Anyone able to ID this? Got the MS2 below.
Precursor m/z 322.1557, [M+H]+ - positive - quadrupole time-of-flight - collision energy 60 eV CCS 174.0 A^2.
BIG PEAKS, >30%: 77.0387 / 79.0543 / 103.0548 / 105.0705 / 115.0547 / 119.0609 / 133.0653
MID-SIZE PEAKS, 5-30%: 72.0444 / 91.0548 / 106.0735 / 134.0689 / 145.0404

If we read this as [M+H]+, the neutral should be 322.1557 - 1.0073 = 321.1484 Da.
We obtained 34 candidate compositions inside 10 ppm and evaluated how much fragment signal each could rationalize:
C16H20FN3O3 -1.4 ppm, 98%
C19H19N3O2 +2.2 ppm, 96%
C9H17F2N9O2 +3.4 ppm, 86%
C12H16FN9O +7.0 ppm, 96%
C16H23N3O2S -8.3 ppm, 96%
Tie-break: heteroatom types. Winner C19H19N3O2 (+2.2 ppm, RDBE 12); runner-up C16H20FN3O3 needs more element kinds.
Diagnostic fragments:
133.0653 C9H9O+, loss of C10H11N3O
119.0609 C7H7N2+, loss of C12H13NO2
115.0547 C9H7+, loss of C10H13N3O2
105.0705 C8H9+, loss of C11H11N3O2
79.0543 C6H7+, loss of C13H13N3O2
We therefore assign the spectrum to O=C(CCn1cnc2ccccc21)NC1c2ccccc2CC1O, a compound of formula C19H19N3O2.
